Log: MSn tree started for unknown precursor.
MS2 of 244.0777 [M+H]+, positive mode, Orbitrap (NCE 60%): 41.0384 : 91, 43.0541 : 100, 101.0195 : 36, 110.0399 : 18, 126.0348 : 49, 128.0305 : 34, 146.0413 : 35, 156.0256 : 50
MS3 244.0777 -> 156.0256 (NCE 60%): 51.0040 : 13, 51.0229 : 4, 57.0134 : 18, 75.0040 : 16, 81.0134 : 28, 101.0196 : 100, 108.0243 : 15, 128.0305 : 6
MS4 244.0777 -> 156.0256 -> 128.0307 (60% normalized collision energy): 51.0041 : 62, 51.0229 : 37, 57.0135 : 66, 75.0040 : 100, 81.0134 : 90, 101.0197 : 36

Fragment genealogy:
C11H12F2NO3+ -(C4H8O2)-> C7H4F2NO+ -(CO)-> C6H4F2N+
Formula	C11H11F2NO3
Smiles	CC(C)C(=O)Nc1cc(C(=O)O)c(F)cc1F
